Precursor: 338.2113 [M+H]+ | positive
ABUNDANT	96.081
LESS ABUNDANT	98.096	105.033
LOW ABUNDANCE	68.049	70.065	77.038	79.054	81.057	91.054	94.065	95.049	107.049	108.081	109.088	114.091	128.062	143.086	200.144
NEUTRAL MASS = 337.2042
FORMULA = C22H27NO2
DIAGNOSTIC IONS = 105.033 = benzoyl, 91.054 = benzyl/tropylium
NP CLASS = Alkaloids > Lysine alkaloids > Piperidine alkaloids
GROUPS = ketone; alcohol; tertiary amine; benzene ring; piperidine
SMILES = C1CC(CC(=O)c2ccccc2)N(C)C(CC(O)c2ccccc2)C1
NAME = lobeline
REPORTED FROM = Lobelia inflata, Lobelia urens, Lobelia siphilitica, among others
INSTRUMENT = Orbitrap ID-X
COLLISION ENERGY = NCE 60
